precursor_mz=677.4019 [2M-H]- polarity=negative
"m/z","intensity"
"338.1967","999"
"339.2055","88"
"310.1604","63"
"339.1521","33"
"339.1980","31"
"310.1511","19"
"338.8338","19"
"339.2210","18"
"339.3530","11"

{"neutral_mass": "339.2059", "formula": "C19H25N5O", "precursor_ion": "C38H49N10O2-", "fragments": "338.1967 C19H24N5O-", "instrument": "Bruker timsTOF Pro 2", "collision_energy": "40 eV"}
